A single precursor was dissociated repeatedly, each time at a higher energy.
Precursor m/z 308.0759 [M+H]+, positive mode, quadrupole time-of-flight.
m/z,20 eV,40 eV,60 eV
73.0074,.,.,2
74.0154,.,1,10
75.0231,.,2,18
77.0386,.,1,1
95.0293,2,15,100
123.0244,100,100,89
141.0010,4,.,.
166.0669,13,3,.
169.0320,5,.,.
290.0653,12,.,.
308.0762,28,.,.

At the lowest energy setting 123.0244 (C7H4FO+) is the base peak; at the highest, 95.0293 (C6H4F+) is.
Fragments	290.0653 C15H13FNO2S+; 166.0669 C9H9FNO+; 123.0244 C7H4FO+; 95.0293 C6H4F+; 75.0231 C6H3+
Formula	C15H14FNO3S
Smiles	O=C(NCCS(=O)(=O)c1ccccc1)c1ccccc1F
Name	N-[2-(benzenesulfonyl)ethyl]-2-fluorobenzamide
